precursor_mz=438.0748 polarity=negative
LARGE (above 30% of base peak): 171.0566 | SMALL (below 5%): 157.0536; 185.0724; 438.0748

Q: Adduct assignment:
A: [M-H]-
Q: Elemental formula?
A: C19H16F3N3O4S
Q: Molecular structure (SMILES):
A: O=c1ccc(-c2ccccc2)nn1CCNS(=O)(=O)c1ccc(OC(F)(F)F)cc1
Q: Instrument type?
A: Orbitrap ID-X
Q: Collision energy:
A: NCE 30
